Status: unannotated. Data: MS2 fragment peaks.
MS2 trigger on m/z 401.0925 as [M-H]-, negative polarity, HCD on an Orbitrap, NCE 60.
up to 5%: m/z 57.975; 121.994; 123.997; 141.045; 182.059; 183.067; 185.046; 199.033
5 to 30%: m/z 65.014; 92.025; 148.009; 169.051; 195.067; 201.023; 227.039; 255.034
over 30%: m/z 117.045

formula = C19H14N8OS
smiles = O=c1cc(CSc2nnnn2-c2ccccc2)nc2nc(-c3ccccc3)[nH]n12
